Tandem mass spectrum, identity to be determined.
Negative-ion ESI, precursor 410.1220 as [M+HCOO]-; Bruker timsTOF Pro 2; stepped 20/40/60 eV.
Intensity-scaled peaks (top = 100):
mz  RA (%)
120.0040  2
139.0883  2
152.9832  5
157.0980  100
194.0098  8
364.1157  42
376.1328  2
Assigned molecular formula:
C17H23N3O2S2
Enter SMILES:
Cc1nc(-c2ccc(CCNC(=O)CNC(=O)C(C)(C)C)s2)cs1
